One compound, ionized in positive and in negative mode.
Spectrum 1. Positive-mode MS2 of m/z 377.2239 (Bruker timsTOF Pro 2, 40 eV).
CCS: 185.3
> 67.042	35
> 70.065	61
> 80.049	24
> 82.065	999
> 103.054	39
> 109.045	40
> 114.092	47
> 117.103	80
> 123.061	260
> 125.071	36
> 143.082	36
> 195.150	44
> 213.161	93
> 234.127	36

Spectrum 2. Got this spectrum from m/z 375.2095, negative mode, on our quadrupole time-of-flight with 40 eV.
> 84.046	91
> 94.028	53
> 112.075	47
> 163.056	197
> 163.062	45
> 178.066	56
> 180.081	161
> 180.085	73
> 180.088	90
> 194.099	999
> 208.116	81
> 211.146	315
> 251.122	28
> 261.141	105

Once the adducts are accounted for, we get 376.2166 from 377.2239 as [M+H]+; 376.2168 from 375.2095 as [M-H]-.
1. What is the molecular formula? C21H29FN2O3
2. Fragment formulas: from the [M+H]+ precursor, 213.161 C11H21N2O2+, 123.061 C8H8F+, 117.103 C5H13N2O+, 82.065 C5H8N+, 70.065 C4H8N+
3. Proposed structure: CC(CC(=O)N1CCC(O)(CNC(=O)CC2(C)CC2)C1)c1cccc(F)c1
